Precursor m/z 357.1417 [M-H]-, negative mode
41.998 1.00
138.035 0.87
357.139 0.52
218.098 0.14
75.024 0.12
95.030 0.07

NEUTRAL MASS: 358.1493
FORMULA: C20H20F2N2O2
FRAGMENTS: 218.098 C13H13FNO-; 95.030 C6H4F-; 75.024 C6H3-; 41.998 CNO-
SMILES: O=C(NC1CCC(NC(=O)c2cccc(F)c2)CC1)c1cccc(F)c1
INSTRUMENT: Orbitrap ID-X, MSn scans merged into one pseudo-MS2
COLLISION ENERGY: NCE 20/30/40/60 merged
